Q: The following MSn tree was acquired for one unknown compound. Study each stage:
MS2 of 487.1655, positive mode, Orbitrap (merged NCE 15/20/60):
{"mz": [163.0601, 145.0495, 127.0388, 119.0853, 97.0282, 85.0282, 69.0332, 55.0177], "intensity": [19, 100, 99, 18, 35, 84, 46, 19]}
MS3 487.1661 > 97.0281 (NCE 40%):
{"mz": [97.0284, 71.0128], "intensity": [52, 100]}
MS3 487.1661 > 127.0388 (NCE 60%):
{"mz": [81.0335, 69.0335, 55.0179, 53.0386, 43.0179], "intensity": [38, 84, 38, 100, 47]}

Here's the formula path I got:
C18H31O15+ -(C13H26O13)-> C5H5O2+
C18H31O15+ -(C12H24O12)-> C6H7O3+
Q: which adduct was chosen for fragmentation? [M+H-H2O]+. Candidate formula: C18H32O16. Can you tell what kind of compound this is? Organooxygen compounds / Carbohydrates and carbohydrate conjugates. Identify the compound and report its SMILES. OCC1OC(OC2C(O)C(CO)OC2(CO)OC2OC(CO)C(O)C(O)C2O)C(O)C(O)C1O. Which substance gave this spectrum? Melezitose.
